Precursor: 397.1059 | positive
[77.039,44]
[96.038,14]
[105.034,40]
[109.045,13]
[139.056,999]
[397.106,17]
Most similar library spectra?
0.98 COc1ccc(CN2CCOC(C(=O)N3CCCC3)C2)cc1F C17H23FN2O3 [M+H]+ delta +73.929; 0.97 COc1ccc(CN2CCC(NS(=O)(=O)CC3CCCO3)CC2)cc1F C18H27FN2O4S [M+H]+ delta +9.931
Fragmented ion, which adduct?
[M+H]+
Exact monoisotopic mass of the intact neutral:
396.0978
Give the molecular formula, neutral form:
C18H21FN2O3S2
Composition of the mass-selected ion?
C18H22FN2O3S2+
What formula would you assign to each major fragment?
139.056 C8H8FO+, 105.034 C7H5O+, 77.039 C6H5+
Inferred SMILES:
COc1ccc(CSc2ccc(S(=O)(=O)N3CCCCC3)cn2)cc1F
Instrument:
Bruker timsTOF Pro 2
Energy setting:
stepped 20/40/60 eV
CCS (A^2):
191.7
